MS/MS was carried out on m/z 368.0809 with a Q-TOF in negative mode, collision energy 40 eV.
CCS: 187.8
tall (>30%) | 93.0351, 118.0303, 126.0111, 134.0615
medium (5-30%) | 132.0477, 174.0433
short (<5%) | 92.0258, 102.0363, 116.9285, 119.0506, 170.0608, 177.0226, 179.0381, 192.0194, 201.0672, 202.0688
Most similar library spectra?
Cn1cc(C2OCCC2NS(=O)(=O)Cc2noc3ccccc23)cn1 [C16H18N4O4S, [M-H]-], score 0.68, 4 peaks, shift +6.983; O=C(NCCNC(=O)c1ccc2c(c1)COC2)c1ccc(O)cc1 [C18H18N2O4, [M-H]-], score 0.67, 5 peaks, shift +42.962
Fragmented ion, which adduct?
[M-H]-
Neutral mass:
369.0880
Which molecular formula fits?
C19H16ClN3O3
Assign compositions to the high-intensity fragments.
134.0615 C8H8NO-; 126.0111 C6H5ClN-; 118.0303 C7H4NO-
Give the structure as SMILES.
O=C(Cc1noc2ccccc12)NC1CCN(c2ccc(Cl)cc2)C1=O
